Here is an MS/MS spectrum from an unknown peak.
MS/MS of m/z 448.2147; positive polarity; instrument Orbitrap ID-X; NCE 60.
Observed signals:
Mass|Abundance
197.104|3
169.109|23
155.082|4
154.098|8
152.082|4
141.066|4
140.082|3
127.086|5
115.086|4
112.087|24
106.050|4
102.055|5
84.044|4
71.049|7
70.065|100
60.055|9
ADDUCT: [M+H]+
FORMULA: C16H29N7O8
SMILES: O=C(NC(CO)C(=O)O)C(CCC(=O)O)NC(=O)CNC(=O)C(N)CCCN=C(N)N
NAME: Arg-gly-glu-ser
